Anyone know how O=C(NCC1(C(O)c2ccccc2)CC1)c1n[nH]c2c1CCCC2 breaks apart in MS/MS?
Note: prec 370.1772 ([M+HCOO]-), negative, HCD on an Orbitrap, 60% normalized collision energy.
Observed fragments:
s, > 30 %: [121.0774 [C7H9N2-]	44.9980]
m, 5–30 %: [246.1256 [C13H16N3O2-]	176.0834 [C9H10N3O-]	164.0833 [C8H10N3O-]	145.0662 [C10H9O-]	130.0427 [C9H6O-]	119.0617 [C7H7N2-]	41.9983 [CNO-]]
w, ≤ 5 %: [218.1306 [C12H16N3O-]	173.1089	93.0459 [C5H5N2-]]
